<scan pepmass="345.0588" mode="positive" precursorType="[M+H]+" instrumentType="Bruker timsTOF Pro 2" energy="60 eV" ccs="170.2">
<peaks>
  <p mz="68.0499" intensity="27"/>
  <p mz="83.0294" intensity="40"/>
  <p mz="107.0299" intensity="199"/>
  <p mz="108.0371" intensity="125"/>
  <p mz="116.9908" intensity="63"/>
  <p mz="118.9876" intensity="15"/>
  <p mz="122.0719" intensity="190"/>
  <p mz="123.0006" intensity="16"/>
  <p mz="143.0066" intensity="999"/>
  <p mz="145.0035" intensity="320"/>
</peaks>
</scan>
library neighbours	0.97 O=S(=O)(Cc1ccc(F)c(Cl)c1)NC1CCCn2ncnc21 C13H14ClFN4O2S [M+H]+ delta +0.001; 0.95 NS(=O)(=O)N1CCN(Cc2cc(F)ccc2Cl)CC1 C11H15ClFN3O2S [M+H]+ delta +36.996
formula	C13H14ClFN4O2S
smiles	O=S(=O)(Cc1cc(Cl)ccc1F)NC1CCCn2ncnc21
